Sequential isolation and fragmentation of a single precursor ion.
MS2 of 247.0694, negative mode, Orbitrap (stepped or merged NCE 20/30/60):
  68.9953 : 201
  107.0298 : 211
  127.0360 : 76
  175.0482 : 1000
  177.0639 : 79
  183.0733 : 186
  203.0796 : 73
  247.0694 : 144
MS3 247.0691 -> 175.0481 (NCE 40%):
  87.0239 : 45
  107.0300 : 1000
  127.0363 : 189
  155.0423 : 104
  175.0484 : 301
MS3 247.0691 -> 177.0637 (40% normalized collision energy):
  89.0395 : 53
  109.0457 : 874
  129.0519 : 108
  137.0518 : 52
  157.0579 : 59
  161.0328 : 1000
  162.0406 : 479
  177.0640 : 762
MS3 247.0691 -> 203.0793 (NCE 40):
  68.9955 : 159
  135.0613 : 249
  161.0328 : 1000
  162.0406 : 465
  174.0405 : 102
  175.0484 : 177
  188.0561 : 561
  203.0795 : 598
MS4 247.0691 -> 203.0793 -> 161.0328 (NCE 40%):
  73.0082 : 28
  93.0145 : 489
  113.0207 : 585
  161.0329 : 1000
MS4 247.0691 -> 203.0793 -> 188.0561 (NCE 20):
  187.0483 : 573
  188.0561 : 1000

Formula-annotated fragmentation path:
C10H10F3N2O2- -(C3H4O2)-> C7H6F3N2-
C10H10F3N2O2- -(C3H2O2)-> C7H8F3N2-
C10H10F3N2O2- -(CO2)-> C9H10F3N2- -(C3H6)-> C6H4F3N2-
C10H10F3N2O2- -(CO2)-> C9H10F3N2- -(CH3)-> C8H7F3N2-
1. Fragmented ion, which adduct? [M-H]-
2. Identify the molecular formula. C10H11F3N2O2
3. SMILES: CC(C(=O)O)n1nc(C(F)(F)F)cc1C1CC1
